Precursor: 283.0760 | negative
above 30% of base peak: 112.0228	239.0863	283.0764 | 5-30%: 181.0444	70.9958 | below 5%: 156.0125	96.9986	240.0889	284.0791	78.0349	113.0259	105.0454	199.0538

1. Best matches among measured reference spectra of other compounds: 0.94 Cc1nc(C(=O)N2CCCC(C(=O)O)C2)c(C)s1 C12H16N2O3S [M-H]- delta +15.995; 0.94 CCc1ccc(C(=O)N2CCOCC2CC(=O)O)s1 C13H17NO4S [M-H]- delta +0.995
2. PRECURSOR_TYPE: [M-H]-
3. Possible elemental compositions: C12H16N2O4S (+0.7 ppm), C12H22ClFS2 (-1.0 ppm), C12H19ClF2OS (+6.9 ppm), C10H15F3N2O2S (+9.3 ppm); 44 CHNOPSFCl formulas within 10 ppm
4. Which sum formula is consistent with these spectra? C12H16N2O4S
5. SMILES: O=C(O)CC1COCCN1C(=O)c1nc(C)sc1C
6. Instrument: Bruker timsTOF Pro 2
7. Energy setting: stepped 20/40/60 eV
8. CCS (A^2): 165.7
